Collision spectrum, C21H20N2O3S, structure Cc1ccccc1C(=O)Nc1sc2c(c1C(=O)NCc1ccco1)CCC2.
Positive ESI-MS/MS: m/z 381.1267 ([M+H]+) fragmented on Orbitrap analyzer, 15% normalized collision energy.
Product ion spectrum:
	284.074[100] C16H14NO2S+
	81.033[23] C5H5O+
	119.049[15] C8H7O+
	98.060[12] C5H8NO+
